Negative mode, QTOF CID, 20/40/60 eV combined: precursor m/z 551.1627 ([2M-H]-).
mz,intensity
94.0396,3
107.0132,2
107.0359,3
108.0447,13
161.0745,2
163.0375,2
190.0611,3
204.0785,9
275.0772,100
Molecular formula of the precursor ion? C24H23N8O8-. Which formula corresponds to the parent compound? C12H12N4O4. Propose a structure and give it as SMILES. O=C(O)Cn1cc(NC(=O)c2cc(C3CC3)on2)cn1.
